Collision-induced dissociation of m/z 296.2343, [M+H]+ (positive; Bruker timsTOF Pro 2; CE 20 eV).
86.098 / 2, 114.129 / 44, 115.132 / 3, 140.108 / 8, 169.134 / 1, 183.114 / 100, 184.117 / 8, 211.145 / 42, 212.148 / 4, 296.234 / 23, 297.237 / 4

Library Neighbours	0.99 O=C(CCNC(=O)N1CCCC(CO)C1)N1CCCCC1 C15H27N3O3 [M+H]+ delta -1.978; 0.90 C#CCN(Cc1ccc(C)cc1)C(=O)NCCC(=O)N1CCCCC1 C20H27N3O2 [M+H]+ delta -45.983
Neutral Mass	295.2260
Formula	C16H29N3O2
Precursor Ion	C16H30N3O2+
Fragments	211.145 C11H19N2O2+, 183.114 C9H15N2O2+, 114.129 C7H16N+
Neutral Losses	C5H11N (piperidine) to 211.145
Smiles	C1(C)CC(C)CN(C(=O)NCCC(=O)N2CCCCC2)C1
